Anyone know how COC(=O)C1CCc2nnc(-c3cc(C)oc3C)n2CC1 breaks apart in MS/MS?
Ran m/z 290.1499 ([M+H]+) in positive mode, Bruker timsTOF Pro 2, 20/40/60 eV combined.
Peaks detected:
95.0496[3] C6H7O+
122.0607[9]
148.0838[3]
172.0870[3] C10H10N3+
176.0823[5] C9H10N3O+
186.1026[3] C11H12N3+
187.1105[4]
188.1183[7] C11H14N3+
202.1340[4] C12H16N3+
230.1291[19] C13H16N3O+
258.1243[2] C14H16N3O2+
290.1514[100] C15H20N3O3+
